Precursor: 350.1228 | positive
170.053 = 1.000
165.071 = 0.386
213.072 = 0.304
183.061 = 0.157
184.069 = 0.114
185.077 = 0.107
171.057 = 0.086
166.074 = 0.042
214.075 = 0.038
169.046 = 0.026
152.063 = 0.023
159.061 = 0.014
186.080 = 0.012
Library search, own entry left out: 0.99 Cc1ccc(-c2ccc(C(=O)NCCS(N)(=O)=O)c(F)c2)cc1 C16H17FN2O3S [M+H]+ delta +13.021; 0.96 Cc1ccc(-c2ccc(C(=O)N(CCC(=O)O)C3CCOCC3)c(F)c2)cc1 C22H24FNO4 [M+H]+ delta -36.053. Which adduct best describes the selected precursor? [M+H]+. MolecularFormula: C18H20FNO3S. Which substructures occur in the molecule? amide, sulfone, benzene ring, aryl fluoride. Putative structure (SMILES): CCS(=O)(=O)CCNC(=O)c1ccc(-c2ccc(C)cc2)cc1F. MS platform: Bruker timsTOF Pro 2. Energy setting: 60 eV. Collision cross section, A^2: 184.7.
